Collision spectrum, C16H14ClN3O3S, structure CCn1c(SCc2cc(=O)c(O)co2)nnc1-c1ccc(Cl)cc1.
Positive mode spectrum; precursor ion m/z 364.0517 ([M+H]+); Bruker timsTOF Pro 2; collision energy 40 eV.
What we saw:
Major, > 30 % at m/z 125.0239, 212.0048, 238.0204, 240.0360.
Moderate, 5–30 % at m/z 97.0288, 138.0117, 156.9962, 180.0328, 208.0644, 210.9973.
Minor, ≤ 5 % at m/z 113.0247, 153.0226, 154.0300, 166.0424, 277.0436.
CCS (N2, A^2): 181.3
